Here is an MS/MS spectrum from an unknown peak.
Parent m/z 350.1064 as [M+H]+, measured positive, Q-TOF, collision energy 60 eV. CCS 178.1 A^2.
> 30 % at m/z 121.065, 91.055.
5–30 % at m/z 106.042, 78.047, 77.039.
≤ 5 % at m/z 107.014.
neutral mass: 349.0984
diagnostic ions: 91.055 = benzyl/tropylium, 77.039 = phenyl
formula: C17H19NO5S
rdbe: 9
groups: methoxy; sulfonamide; benzene ring
smiles: COc1cccc(CN(C)S(=O)(=O)c2ccc3c(c2)OCCO3)c1
name: N-[(3-methoxyphenyl)methyl]-N-methyl-2,3-dihydro-1,4-benzodioxine-6-sulfonamide
